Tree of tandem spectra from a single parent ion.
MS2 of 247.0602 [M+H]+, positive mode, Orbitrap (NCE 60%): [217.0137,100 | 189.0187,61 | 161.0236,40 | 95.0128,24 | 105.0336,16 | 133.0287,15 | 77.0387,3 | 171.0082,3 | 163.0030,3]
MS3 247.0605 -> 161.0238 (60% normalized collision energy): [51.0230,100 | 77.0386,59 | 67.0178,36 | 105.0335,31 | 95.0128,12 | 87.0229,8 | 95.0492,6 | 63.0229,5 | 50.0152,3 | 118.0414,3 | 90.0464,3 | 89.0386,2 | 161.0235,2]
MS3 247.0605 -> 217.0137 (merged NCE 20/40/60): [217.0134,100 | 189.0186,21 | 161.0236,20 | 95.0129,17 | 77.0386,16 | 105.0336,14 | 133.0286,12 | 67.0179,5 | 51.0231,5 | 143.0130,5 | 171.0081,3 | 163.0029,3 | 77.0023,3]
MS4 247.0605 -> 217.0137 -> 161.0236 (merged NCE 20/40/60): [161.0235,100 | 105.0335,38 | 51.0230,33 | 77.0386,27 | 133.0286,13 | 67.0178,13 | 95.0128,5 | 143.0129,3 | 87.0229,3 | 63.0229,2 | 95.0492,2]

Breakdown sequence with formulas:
C13H11O5+ -(C2H6)-> C11H5O5+ -(C2O2)-> C9H5O3+
What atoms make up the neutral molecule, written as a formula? C13H10O5
What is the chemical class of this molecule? Coumarins and derivatives / Furanocoumarins
Structure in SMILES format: COc1c2occc2c(OC)c2ccc(=O)oc12
Identify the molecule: Isopimpinellin
